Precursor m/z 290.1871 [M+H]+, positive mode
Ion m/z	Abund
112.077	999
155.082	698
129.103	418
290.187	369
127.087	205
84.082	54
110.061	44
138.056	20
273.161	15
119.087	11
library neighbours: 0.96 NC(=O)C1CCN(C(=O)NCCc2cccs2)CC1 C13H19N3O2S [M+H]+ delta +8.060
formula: C16H23N3O2
fragments: 155.082 C7H11N2O2+, 129.103 C6H13N2O+, 127.087 C6H11N2O+, 112.077 C6H10NO+, 110.061 C6H8NO+, 84.082 C5H10N+
groups: amide; urea; benzene ring; piperidine
smiles: Cc1cccc(CCNC(=O)N2CCC(C(N)=O)CC2)c1
instrument: Bruker timsTOF Pro 2
collision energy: 20 eV
ccs: 166.5
